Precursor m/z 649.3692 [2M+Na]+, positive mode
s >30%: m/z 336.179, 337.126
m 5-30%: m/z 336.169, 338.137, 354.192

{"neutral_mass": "313.1903", "formula": "C17H23N5O", "precursor_ion": "C34H46N10NaO2+", "fragments": "336.179 C17H23N5NaO+", "instrument": "Bruker timsTOF Pro 2", "collision_energy": "40 eV", "ccs": "240.4"}
